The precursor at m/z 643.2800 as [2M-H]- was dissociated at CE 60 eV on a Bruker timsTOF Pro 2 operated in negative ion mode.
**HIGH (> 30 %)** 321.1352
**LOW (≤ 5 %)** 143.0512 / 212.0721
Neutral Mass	322.1430
Formula	C18H18N4O2
Fragments	321.1352 C18H17N4O2-, 212.0721 C13H10NO2-
Smiles	CCc1nnc2n1CCN(C(=O)c1cccc3cc(O)ccc13)C2
Name	5-{3-ethyl-5H,6H,7H,8H-[1,2,4]triazolo[4,3-a]pyrazine-7-carbonyl}naphthalen-2-ol
